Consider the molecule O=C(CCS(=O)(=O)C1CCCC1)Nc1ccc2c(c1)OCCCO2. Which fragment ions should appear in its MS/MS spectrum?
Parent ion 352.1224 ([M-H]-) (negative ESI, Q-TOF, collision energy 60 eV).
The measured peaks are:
63.9632 999 O2S-
133.0324 140 C5H9O2S-
134.0236 25 C7H4NO2-
CCS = 185.2
